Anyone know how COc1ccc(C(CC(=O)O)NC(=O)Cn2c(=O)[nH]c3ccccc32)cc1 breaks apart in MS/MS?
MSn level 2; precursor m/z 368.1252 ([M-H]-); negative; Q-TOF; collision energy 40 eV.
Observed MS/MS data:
    117.0467   48 = C7H5N2-
    132.0328   54 = C7H4N2O-
    133.0404   28 = C7H5N2O-
    133.0663   24 = C9H9O-
    145.0410   1000 = C8H5N2O-
    147.0565   229 = C8H7N2O-
    173.0363   316 = C9H5N2O2-
    190.0630   283 = C9H8N3O2-
    194.0825   64 = C10H12NO3-
CCS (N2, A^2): 187.3
